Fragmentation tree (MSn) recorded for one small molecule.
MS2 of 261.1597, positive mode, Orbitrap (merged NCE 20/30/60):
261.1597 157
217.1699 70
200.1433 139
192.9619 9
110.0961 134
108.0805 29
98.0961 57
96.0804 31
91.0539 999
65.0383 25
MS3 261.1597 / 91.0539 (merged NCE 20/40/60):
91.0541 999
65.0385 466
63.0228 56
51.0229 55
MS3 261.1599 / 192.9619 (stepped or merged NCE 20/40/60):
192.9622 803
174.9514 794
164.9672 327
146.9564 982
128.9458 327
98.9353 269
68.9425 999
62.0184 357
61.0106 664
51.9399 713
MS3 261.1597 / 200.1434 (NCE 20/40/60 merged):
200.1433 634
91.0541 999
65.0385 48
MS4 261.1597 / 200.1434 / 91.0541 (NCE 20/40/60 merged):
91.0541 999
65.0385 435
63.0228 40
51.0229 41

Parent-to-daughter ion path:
C15H21N2O2+, minus C8H14N2O2 gives C7H7+
C15H21N2O2+, minus CH3NO2 gives C14H18N+, minus C7H11N gives C7H7+
{"adduct": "[M+H]+", "formula": "C15H20N2O2", "smiles": "CC1CN(C(=O)OCc2ccccc2)C12CCNC2", "name": "Benzyl (3S,4R)-3-methyl-1,6-diazaspiro[3.4]octane-1-carboxylate"}
